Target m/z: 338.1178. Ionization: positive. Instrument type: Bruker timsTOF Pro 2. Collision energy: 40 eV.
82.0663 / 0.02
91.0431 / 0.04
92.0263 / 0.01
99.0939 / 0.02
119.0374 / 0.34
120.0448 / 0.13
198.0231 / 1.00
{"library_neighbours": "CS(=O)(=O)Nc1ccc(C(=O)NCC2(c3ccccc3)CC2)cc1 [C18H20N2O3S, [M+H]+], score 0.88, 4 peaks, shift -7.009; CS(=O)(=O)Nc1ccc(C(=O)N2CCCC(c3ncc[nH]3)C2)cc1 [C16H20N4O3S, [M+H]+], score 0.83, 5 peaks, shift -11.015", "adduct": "[M+H]+", "formula": "C15H19N3O4S", "smiles": "CS(=O)(=O)Nc1ccc(C(=O)N2C3CCC2CC(=O)NC3)cc1"}
